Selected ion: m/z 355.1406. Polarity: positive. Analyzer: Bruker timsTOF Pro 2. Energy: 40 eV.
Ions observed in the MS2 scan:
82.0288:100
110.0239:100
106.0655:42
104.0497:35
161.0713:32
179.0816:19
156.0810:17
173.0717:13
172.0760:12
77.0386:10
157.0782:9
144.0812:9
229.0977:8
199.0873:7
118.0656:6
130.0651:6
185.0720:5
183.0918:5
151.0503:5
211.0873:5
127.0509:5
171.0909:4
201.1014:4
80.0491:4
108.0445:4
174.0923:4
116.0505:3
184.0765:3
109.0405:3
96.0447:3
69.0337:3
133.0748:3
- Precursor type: [M+H]+
- Anyone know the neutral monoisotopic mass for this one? 354.1328
- Parent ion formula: C18H19N4O4+
- What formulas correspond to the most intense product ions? 179.0816 C9H11N2O2+; 173.0717 C10H9N2O+; 172.0760 C11H10NO+; 161.0713 C9H9N2O+; 157.0782 C10H9N2+; 110.0239 C5H4NO2+; 82.0288 C4H4NO+; 77.0386 C6H5+
- Calculated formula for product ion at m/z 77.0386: C6H5+
- From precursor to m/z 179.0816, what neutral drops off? C9H8N2O2
- Telltale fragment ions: 77.0386 = phenyl
- What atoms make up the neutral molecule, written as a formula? C18H18N4O4
- IHD? 12
- What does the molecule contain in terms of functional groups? amide, benzene ring, pyrazole
- Assigned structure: C1OCC(Oc2cnn(-c3ccccc3)c2)C1NC(=O)c1conc1C
